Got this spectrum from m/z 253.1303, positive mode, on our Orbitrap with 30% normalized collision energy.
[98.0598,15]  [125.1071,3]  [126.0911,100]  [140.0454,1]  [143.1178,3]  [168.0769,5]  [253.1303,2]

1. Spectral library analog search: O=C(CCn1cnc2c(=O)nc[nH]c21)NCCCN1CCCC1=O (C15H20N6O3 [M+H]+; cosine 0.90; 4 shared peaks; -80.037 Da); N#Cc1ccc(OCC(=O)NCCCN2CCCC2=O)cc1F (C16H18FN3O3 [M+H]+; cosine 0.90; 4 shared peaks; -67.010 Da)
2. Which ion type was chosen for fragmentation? [M+H]+
3. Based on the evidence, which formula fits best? C11H16N4O3
4. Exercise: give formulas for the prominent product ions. 168.0769 C7H10N3O2+; 143.1178 C7H15N2O+; 126.0911 C7H12NO+; 98.0598 C5H8NO+
5. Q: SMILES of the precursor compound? O=C1CC(C(=O)NCCCN2CCCC2=O)=NN1
